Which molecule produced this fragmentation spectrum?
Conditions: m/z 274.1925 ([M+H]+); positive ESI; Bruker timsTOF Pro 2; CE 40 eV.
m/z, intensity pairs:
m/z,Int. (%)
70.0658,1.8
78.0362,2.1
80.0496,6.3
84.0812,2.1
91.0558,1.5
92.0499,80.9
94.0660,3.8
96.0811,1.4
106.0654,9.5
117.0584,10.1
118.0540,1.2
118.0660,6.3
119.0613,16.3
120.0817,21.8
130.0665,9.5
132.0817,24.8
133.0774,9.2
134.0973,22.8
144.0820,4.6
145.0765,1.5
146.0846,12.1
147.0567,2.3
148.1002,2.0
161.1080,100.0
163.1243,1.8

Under [M+H]+, neutral M equals 274.1925 - 1.0073 = 273.1852 Da.
10 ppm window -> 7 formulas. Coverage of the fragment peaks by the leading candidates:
C13H24FN3O2 -0.1 ppm, 5%
C14H28NO2P -2.0 ppm, 4%
C16H23N3O +4.1 ppm, 99%
C13H27N3OS -8.3 ppm, 4%
C9H20FN9 +9.7 ppm, 80%
The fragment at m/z 147.0567 argues against C9H20FN9, since only C16H23N3O gives a fit, namely C8H7N2O+.
C16H23N3O explains the most fragment signal, so it is taken as the formula (+4.1 ppm, 7 rings plus double bonds).
Taking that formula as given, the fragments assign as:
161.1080 C10H13N2+, loss of C6H11NO
146.0846 C9H10N2+, loss of C7H14NO
132.0817 C9H10N+, loss of C7H14N2O
130.0665 C9H8N+, loss of C7H16N2O
119.0613 C7H7N2+, loss of C9H17NO
117.0584 C8H7N+, loss of C8H17N2O
92.0499 C6H6N+, loss of C10H18N2O
ID: O=C(CN(Cc1ccccn1)C1CC1)N1CCCCC1  FORMULA: C16H23N3O
